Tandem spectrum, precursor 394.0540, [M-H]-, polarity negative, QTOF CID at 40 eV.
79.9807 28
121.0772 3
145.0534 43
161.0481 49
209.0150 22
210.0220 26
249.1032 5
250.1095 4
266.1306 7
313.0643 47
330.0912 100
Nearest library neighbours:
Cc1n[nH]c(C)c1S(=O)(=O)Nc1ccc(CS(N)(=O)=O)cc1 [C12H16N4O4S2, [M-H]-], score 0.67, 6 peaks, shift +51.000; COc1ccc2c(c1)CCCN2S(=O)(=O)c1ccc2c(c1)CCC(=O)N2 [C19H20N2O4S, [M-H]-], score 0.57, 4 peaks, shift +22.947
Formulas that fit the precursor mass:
C16H17N3O5S2 (+0.8 ppm), C14H22NO6PS2 (-3.4 ppm), C10H15FN7O5PS (+9.0 ppm); 187 CHNOPSFCl formulas within 10 ppm
Deduce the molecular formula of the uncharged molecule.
C16H17N3O5S2
Which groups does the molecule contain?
lactam, aniline nitrogen, sulfonamide, benzene ring
Propose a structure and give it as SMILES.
NS(=O)(=O)Cc1ccc(NS(=O)(=O)c2ccc3c(c2)CCC(=O)N3)cc1
